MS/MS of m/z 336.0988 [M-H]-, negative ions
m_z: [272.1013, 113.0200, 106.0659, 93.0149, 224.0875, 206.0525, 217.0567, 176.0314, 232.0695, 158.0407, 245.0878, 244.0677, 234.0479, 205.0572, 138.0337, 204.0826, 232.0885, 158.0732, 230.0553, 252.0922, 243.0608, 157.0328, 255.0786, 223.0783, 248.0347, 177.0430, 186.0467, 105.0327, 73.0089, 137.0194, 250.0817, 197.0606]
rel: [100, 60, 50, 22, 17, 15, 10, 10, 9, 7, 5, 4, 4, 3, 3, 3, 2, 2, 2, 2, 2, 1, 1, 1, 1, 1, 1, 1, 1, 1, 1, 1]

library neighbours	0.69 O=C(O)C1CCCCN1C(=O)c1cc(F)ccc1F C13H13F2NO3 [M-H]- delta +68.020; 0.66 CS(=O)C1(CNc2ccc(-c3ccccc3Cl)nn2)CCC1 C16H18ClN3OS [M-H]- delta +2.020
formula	C16H17F2N3OS
precursor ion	C16H16F2N3OS-
fragments	272.1013 C15H12F2N3-; 232.0695 C12H8F2N3-; 217.0567 C12H7F2N2-; 206.0525 C10H6F2N3-; 176.0314 C10H4F2N-; 158.0407 C10H5FN-; 113.0200 C6H3F2-; 93.0149 C6H2F-
rdbe	9
groups	benzene ring; aryl fluoride
smiles	CS(=O)C1(CNc2ccc(-c3c(F)cccc3F)nn2)CCC1
instrument	Bruker timsTOF Pro 2
collision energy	40 eV
ccs	182.0
